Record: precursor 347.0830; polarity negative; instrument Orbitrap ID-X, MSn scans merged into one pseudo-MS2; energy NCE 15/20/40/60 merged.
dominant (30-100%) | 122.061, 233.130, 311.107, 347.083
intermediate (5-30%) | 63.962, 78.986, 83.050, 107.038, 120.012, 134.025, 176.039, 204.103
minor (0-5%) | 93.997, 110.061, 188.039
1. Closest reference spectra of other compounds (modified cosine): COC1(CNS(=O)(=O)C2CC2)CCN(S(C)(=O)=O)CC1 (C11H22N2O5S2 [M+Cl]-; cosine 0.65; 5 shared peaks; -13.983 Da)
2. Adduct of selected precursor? [M+Cl]-
3. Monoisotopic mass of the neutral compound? 312.1144
4. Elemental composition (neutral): C14H20N2O4S
5. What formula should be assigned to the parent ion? C14H20ClN2O4S-
6. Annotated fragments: 311.107 C14H19N2O4S-, 233.130 C13H17N2O2-, 134.025 C7H4NO2-, 122.061 C7H8NO-, 120.012 C3H6NO2S-
7. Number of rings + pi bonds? 6
8. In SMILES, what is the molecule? COc1ccccc1NC(=O)C1CCCN(S(C)(=O)=O)C1
